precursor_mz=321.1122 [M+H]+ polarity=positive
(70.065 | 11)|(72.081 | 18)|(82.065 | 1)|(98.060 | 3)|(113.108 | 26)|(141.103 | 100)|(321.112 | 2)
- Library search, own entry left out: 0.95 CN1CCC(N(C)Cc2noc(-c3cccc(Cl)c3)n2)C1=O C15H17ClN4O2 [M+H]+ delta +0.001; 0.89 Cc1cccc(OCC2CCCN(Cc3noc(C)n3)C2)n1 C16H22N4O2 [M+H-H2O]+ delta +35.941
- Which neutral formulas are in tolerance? C20H16O4 (+0.2 ppm), C15H17ClN4O2 (+2.9 ppm), C11H23Cl2FN2O3 (-6.4 ppm); 69 CHNOPSFCl formulas within 10 ppm
- From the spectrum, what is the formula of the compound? C15H17ClN4O2
- Which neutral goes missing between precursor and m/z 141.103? C8H5ClN2O
- Which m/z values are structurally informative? 70.065 = pyrrolinium (proline/pyrrolidine immonium)
- Please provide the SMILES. CN1CCC(N(C)Cc2nc(-c3cccc(Cl)c3)no2)C1=O
- Which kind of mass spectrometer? Bruker timsTOF Pro 2
- Which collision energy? 20/40/60 eV combined
- CCS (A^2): 172.4
